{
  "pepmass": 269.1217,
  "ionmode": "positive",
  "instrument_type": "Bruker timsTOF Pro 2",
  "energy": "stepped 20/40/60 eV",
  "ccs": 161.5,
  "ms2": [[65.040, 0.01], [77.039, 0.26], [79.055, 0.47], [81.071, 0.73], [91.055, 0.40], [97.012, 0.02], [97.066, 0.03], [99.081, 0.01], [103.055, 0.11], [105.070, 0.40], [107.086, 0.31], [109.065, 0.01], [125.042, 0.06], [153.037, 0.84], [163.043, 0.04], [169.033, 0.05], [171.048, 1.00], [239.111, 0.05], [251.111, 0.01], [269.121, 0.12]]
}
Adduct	[M+H]+
Formula	C14H20O3S
Smiles	Cc1ccc(S(=O)(=O)CC2CCCCO2)cc1C
Name	2-[(3,4-dimethylbenzenesulfonyl)methyl]oxane
